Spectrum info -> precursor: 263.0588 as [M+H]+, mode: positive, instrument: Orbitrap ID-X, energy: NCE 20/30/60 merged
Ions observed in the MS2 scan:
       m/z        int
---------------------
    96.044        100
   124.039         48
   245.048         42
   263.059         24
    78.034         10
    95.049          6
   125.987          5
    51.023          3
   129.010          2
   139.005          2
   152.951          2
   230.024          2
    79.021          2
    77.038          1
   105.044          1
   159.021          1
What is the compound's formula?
C13H11ClN2O2
What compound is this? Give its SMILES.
c1(OC)cc(NC(=O)c2ccccn2)ccc1Cl
